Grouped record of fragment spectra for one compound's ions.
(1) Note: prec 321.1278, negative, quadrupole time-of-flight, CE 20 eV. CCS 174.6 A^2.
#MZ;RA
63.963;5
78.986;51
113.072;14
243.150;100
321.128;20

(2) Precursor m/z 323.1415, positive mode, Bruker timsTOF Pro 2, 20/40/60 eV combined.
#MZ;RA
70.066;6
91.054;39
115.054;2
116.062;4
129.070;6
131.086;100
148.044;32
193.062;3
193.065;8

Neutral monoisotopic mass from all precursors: 322.1351 from 321.1278 as [M-H]-, 322.1342 from 323.1415 as [M+H]+.
Neutral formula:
C16H22N2O3S
Note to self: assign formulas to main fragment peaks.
from the [M-H]- precursor, 243.150 C15H19N2O-, 113.072 C5H9N2O-, 78.986 CH3O2S-, 63.963 O2S-
What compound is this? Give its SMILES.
C1CCc2ccccc2C1NC(=O)C1CCCN1S(C)(=O)=O
